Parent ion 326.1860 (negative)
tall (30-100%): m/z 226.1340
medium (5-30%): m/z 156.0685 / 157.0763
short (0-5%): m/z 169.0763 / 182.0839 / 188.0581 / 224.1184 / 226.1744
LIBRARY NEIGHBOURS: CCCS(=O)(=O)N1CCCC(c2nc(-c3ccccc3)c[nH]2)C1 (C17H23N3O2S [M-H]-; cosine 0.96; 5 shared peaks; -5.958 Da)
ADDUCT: [M-H]-
NEUTRAL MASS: 327.1947
CANDIDATE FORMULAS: C14H25F4N3O (-0.3 ppm), C11H29N5O4S (-2.3 ppm), C16H29ClF3N (-2.4 ppm), C12H30N3O5P (+3.0 ppm), C19H25N3O2 (-4.3 ppm); 14 CHNOPSFCl formulas within 5 ppm
FORMULA: C19H25N3O2
GROUPS: carbamate; benzene ring; piperidine; imidazole
SMILES: CC(C)(C)OC(=O)N1CCCC(c2ncc(-c3ccccc3)[nH]2)C1
INSTRUMENT: Orbitrap ID-X
COLLISION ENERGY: 60% (normalized)
